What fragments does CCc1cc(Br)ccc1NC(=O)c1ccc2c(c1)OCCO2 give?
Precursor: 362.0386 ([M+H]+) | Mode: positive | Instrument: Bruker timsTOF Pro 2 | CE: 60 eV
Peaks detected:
77.039 10 C6H5+
79.018 5 C5H3O+
79.054 13 C6H7+
91.054 3 C7H7+
107.013 100 C6H3O2+
117.058 3 C8H7N+
118.066 10 C8H8N+
119.074 14 C8H9N+
129.058 6 C9H7N+
135.045 74 C8H7O2+
163.040 89 C9H7O3+
207.977 4 C9H7BrN+
